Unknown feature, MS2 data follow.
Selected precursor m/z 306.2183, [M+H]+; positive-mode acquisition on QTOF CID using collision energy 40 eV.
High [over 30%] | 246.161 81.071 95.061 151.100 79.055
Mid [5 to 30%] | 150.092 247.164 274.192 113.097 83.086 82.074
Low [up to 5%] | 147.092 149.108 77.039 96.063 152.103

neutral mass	305.2103
precursor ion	C17H28N3O2+
fragments	246.161 C14H20N3O+, 95.061 C5H7N2+, 81.071 C6H9+
formula	C17H27N3O2
rdbe	6
groups	amide, methoxy, pyrrolidine, pyrazole
smiles	COCCC1(C(=O)N2CCC(Cc3cnn(C)c3)C2)CCC1
